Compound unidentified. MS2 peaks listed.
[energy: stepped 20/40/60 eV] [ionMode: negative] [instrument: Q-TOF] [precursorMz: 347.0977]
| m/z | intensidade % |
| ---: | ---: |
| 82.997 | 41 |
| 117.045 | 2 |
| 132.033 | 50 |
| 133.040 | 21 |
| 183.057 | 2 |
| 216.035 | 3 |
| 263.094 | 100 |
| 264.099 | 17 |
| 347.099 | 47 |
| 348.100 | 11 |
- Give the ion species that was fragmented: [M-H]-
- Neutral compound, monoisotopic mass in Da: 348.1045
- Precursor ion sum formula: C19H15N4OS-
- Determine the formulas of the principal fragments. 263.094 C15H11N4O-, 132.033 C7H4N2O-, 82.997 C4H3S-
- Which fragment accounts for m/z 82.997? C4H3S-
- Product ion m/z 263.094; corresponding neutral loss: C4H4S
- Formula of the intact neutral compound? C19H16N4OS
- Total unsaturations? 14
- Moieties: amide, aniline nitrogen, benzene ring, pyridine, thiophene, imidazole
- Proposed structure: O=C(Nc1ccccc1NCc1cn2ccccc2n1)c1cccs1
- What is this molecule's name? N-{2-[({imidazo[1,2-a]pyridin-2-yl}methyl)amino]phenyl}thiophene-2-carboxamide
